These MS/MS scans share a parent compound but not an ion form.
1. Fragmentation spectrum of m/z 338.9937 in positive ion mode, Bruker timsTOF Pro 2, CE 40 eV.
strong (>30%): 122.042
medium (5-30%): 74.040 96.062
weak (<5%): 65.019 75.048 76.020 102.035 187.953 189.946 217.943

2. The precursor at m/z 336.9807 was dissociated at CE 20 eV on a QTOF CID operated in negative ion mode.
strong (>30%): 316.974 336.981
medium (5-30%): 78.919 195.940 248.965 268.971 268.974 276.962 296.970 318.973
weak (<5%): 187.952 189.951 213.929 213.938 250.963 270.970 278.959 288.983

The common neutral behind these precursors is 337.9864 from 338.9937 as [M+H]+; 337.9880 from 336.9807 as [M-H]-.
- What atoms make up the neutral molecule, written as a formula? C11H10BrF3N2O2
- Annotated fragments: from the [M+H]+ precursor, 122.042 C4H6F2NO+, 102.035 C4H5FNO+, 96.062 C3H8F2N+, 74.040 C3H5FN+, 65.019 C2H3F2+
- Compound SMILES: CN(CC(F)F)C(=O)C(=O)Nc1cc(Br)ccc1F
